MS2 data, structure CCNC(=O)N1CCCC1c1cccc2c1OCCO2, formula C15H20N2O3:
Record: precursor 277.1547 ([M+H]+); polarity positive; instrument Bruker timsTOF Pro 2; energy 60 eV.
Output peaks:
```text
70.066(271)
77.039(221)
89.039(176)
90.047(278)
91.055(593)
103.054(230)
105.070(410)
115.055(999)
117.070(471)
118.042(816)
127.055(248)
128.062(298)
131.050(310)
145.066(219)
149.061(359)
174.068(342)
```
Collision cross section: 161.7
